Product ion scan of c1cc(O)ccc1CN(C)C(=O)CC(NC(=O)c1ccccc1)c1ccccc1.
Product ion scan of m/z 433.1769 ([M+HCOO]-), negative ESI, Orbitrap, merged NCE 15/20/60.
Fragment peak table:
41.998 69
44.998 38
72.045 178
120.045 172
160.076 28
281.130 999
